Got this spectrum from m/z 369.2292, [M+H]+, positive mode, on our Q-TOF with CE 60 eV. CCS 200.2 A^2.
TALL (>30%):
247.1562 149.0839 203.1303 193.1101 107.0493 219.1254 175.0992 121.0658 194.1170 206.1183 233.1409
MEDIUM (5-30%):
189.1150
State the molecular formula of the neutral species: C21H28N4O2
Q: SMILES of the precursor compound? COc1ccc(CC2CCN(c3ccnc(N4CCOCC4)n3)CC2)cc1
Identity: 4-(4-{4-[(4-methoxyphenyl)methyl]piperidin-1-yl}pyrimidin-2-yl)morpholine
